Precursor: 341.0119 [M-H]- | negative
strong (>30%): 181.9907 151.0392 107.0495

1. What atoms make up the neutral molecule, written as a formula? C12H11ClN4O4S
2. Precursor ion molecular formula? C12H10ClN4O4S-
3. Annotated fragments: 107.0495 C7H7O-
4. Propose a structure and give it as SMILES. COC(=O)c1ccccc1S(=O)(=O)NNc1ccc(Cl)nn1
5. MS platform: Orbitrap ID-X
6. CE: NCE 60%
